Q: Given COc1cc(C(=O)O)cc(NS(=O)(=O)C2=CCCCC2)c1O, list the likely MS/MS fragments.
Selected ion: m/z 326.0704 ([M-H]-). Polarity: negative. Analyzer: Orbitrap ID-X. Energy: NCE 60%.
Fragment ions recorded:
63.962   100 O2S- | 145.033   38 C6H9O2S- | 121.017   33 C6H3NO2- | 108.046   27 C6H6NO- | 136.040   10 C7H6NO2- | 154.051   9 C7H8NO3-
